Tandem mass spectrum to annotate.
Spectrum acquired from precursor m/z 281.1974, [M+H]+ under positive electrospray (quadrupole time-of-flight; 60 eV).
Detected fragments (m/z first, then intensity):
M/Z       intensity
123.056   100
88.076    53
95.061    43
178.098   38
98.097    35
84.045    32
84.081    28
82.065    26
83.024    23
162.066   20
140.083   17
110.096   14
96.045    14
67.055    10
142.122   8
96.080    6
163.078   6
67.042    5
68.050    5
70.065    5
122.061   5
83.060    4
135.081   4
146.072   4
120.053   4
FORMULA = C14H24N4O2
SMILES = C1CN(CCOC)CCC1Nc1nc(C)cc(OC)n1
NAME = 4-methoxy-N-[1-(2-methoxyethyl)piperidin-4-yl]-6-methylpyrimidin-2-amine
